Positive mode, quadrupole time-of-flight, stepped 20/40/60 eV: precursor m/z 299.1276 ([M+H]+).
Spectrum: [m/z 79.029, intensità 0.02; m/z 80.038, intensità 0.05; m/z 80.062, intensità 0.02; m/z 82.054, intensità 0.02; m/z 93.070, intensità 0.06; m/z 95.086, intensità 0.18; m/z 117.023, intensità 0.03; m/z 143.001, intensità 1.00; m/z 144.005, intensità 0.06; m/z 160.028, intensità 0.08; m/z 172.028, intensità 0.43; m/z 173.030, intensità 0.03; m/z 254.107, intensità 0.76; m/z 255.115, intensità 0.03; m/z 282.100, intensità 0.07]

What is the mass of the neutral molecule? 298.1197. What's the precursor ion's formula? C13H20ClN4O2+. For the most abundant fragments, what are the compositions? 282.100 C13H17ClN3O2+; 254.107 C12H17ClN3O+; 172.028 C6H7ClN3O+; 160.028 C5H7ClN3O+; 143.001 C5H4ClN2O+; 95.086 C7H11+; 93.070 C7H9+; 80.038 C4H4N2+. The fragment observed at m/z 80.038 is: C4H4N2+. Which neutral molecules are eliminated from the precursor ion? H3N (ammonia) to 282.100; CH3NO (formamide (or NH3 + CO)) to 254.107. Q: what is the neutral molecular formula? C13H19ClN4O2. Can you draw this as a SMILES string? Cn1ncc(Cl)c1C(=O)NCC1CCC(C(N)=O)CC1.
